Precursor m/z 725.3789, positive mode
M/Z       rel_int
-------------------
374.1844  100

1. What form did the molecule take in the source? [2M+Na]+
2. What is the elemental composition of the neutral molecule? C21H25N3O2
3. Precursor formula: C42H50N6NaO4+
4. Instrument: Bruker timsTOF Pro 2
5. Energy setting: 40 eV
6. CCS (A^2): 280.4
